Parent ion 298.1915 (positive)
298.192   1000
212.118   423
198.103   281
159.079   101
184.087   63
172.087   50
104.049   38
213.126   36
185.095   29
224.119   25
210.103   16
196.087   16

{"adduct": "[M+H]+", "formula": "C18H23N3O", "fragments": "212.118 C13H14N3+; 198.103 C12H12N3+; 184.087 C11H10N3+; 172.087 C10H10N3+; 159.079 C9H9N3+", "smiles": "C1CC(C2CCCCn3c(-c4ccccc4)nnc32)CCO1", "instrument": "Orbitrap ID-X", "collision_energy": "NCE 20/60 merged"}
